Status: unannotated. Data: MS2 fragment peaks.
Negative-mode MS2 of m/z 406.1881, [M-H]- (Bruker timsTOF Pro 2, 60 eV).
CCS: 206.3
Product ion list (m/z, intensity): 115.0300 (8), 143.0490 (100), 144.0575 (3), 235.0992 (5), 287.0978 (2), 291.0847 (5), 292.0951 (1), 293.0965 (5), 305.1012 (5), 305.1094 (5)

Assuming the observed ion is [M-H]-, M is 406.1881 + 1.0073 = 407.1954 Da.
We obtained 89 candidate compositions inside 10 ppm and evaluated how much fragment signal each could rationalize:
C22H25N5O3 -0.9 ppm, 90%
C17H26ClN9O +1.2 ppm, 89%
C16H26N9O2P +1.6 ppm, 92%
Rather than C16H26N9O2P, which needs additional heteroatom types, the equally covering C22H25N5O3 is selected (-0.9 ppm, RDBE 13).
Given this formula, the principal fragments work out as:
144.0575 C8H6N3-, loss of C14H18N2O3
143.0490 C10H7O-, loss of C12H17N5O2
Annotated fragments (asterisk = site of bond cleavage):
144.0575 *c1ccc(-c2ncn[nH]2)cc1
So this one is N-({3-[2-(morpholin-4-yl)ethoxy]phenyl}methyl)-4-(1H-1,2,4-triazol-5-yl)benzamide, C22H25N5O3, with SMILES c1cc(CNC(=O)c2ccc(-c3ncn[nH]3)cc2)cc(OCCN2CCOCC2)c1.
